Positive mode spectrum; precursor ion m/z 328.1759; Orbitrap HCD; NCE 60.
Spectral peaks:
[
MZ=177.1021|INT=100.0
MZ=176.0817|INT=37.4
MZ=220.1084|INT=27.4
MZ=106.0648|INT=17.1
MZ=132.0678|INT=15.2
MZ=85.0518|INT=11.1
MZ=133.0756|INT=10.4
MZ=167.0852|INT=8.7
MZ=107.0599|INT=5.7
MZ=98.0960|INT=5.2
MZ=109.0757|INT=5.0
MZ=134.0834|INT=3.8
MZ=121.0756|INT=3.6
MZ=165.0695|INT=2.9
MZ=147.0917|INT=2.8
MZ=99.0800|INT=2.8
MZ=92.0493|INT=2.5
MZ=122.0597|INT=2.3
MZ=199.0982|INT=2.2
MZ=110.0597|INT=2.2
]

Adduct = [M+H]+
Precursor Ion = C17H22N5O2+
Formula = C17H21N5O2
Groups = amide; aniline nitrogen; pyridine; morpholine; pyrimidine
Smiles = Cc1ncnc(C(=O)NCc2ccc(N3CCOCC3)nc2)c1C
